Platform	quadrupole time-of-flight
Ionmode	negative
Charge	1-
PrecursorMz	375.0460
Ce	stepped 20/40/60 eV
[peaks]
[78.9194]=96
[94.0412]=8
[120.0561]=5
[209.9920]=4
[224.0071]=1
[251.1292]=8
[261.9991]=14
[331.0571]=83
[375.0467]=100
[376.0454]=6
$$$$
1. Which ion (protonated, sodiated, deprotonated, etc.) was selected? [M-H]-
2. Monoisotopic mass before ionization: 376.0535
3. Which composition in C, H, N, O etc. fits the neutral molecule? C16H17BrN4O2
4. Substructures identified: carboxylic acid, tertiary amine, benzene ring, piperazine, aryl bromide
5. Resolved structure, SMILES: O=C(O)c1ccc(CN2CCN(c3cnccn3)CC2)c(Br)c1
